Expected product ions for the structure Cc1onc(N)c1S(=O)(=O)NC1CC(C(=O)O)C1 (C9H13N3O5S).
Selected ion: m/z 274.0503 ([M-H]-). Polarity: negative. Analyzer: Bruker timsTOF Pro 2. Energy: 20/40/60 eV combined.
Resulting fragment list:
79.9818   4.5 = H2NO2S- / 95.0620   3.5 / 97.0416   32.3 = C4H5N2O- / 111.0203   7.0 / 114.0556   3.8 = C5H8NO2- / 134.0278   6.4 = C4H8NO2S- / 161.0028   100.0 = C4H5N2O3S- / 176.0140   25.7 = C4H6N3O3S- / 230.0606   14.8 = C8H12N3O3S- / 274.0510   21.9 = C9H12N3O5S-
CCS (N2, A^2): 156.7
